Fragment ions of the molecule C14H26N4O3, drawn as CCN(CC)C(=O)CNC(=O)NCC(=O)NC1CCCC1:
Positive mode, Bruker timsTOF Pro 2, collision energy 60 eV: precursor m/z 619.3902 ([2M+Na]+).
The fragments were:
m/z (Th),Abundance
131.1192,23
153.1012,65
160.0770,13
165.0981,24
175.0890,10
214.1172,11
321.1889,100
CCS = 243.0
